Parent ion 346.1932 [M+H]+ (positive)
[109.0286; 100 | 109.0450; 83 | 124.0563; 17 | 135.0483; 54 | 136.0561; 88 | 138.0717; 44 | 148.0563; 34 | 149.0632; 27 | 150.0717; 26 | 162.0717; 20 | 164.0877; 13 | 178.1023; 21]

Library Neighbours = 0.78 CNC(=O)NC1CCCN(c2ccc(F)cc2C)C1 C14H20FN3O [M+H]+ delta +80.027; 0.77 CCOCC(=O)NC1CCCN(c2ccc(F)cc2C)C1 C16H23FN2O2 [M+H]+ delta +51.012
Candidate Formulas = C20H28NO2P (+0.5 ppm), C10H26F2N7O2P (+1.6 ppm), C19H24FN3O2 (+1.9 ppm), C14H25ClFN7 (+4.4 ppm); 41 CHNOPSFCl formulas within 10 ppm
Formula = C19H24FN3O2
Fragments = 150.0717 C9H9FN+; 149.0632 C9H8FN+; 148.0563 C9H7FN+; 138.0717 C8H9FN+; 136.0561 C8H7FN+; 135.0483 C8H6FN+; 109.0450 C7H6F+; 109.0286 C6H5O2+
Diagnostic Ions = 109.0450 = fluorobenzyl
Smiles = Cc1ccc(C(=O)NCc2cc(F)ccc2N2CCCN(C)CC2)o1
Instrument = Bruker timsTOF Pro 2
Collision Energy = 60 eV
Ccs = 178.7
